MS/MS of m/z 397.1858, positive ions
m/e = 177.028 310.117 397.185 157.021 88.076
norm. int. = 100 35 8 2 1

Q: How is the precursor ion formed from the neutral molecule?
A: [M+H]+
Q: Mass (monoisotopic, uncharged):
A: 396.1773
Q: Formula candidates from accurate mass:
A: C19H26F2N4OS (-2.6 ppm), C19H23F3N4O2 (+3.1 ppm), C20H29ClN2O4 (-7.7 ppm), C13H28ClF3N4O4 (+8.6 ppm); 104 CHNOPSFCl formulas within 10 ppm
Q: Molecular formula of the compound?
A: C19H23F3N4O2
Q: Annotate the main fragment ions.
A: 310.117 C15H15F3N3O+; 177.028 C6H4F3N2O+
Q: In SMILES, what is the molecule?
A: Cc1ccc(C(CNC(=O)c2cnn(CC(F)(F)F)c2)N2CCOCC2)cc1
Q: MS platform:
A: Bruker timsTOF Pro 2
Q: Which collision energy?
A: stepped 20/40/60 eV
Q: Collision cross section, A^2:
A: 195.7
